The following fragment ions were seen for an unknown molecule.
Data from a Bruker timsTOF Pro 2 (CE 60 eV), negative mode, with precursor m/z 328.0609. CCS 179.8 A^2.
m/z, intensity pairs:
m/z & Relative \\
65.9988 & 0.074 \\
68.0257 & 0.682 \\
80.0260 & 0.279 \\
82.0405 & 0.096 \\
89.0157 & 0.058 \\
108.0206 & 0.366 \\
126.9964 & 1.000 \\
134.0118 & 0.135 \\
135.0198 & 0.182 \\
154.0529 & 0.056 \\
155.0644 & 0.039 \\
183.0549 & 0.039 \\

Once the [M-H]- adduct is accounted for, M = 328.0609 + 1.0073 = 329.0682 Da.
Mass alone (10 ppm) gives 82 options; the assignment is C15H12ClN5O2, error +0.7 ppm, RDBE 12.
Fragment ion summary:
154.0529 C10H6N2-, loss of C5H5ClN3O2
135.0198 C6H3N2O2-, loss of C9H8ClN3
126.9964 C6H4ClO-, loss of C9H7N5O
108.0206 C4H2N3O-, loss of C11H9ClN2O
82.0405 C3H4N3-, loss of C12H7ClN2O2
80.0260 C3H2N3-, loss of C12H9ClN2O2
68.0257 C2H2N3-, loss of C13H9ClN2O2
Result: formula C15H12ClN5O2, SMILES O=C(Cn1cncn1)Nc1ccnc(Oc2ccccc2Cl)c1
